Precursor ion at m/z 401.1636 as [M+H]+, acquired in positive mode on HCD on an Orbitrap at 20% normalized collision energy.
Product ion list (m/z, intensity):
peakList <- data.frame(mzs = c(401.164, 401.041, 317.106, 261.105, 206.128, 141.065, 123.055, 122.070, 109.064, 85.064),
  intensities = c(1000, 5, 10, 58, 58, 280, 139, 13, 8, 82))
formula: C20H24N4O3S
smiles: n1c(N(CC2CCCO2)C(=O)c2cc(C)n(C)n2)sc2c(C)ccc(OC)c12
